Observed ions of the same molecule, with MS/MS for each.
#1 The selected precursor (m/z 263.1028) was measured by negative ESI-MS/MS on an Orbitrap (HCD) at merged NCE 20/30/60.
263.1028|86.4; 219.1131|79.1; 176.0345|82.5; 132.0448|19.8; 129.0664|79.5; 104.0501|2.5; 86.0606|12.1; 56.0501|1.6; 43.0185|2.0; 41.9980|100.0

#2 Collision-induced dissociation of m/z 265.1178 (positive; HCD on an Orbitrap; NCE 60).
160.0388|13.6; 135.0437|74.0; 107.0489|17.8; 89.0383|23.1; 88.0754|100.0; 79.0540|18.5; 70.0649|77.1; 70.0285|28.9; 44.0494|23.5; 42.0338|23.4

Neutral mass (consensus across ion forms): 264.1101 from 263.1028 as [M-H]-; 264.1105 from 265.1178 as [M+H]+
- Which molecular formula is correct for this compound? C13H16N2O4
- Key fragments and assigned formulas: from the [M+H]+ precursor, 135.0437 C8H7O2+, 88.0754 C4H10NO+, 70.0649 C4H8N+, 70.0285 C3H4NO+, 44.0494 C2H6N+
- Output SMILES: O=C(O)c1cccc(CNC(=O)N2CCOCC2)c1
